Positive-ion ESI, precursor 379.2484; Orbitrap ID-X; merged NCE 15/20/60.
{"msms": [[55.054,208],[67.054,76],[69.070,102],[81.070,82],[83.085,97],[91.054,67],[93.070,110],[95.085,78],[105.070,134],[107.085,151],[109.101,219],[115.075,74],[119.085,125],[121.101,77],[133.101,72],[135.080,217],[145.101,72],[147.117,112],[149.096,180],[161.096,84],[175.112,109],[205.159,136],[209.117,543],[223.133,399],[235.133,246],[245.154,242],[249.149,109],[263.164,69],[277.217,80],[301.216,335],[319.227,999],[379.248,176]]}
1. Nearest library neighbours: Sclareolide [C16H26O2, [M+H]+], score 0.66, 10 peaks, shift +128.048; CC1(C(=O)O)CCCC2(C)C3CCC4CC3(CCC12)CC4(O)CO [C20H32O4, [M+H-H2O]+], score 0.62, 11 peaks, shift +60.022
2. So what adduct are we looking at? [M+H]+
3. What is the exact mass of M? 378.2406
4. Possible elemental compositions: C13H28F2N10O (-1.2 ppm), C22H34O5 (+1.3 ppm), C15H31F5N4O (-1.8 ppm), C20H36F2O2S (+1.9 ppm); 16 CHNOPSFCl formulas within 5 ppm
5. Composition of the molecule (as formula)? C22H34O5
6. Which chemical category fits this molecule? Diterpenoids
7. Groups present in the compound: carboxylic acid; ester; ketone
8. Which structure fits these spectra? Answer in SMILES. C12C(OC(C)=O)C(=O)C(C)=C(CCC(C)CC(=O)O)C1(C)CCCC2(C)C
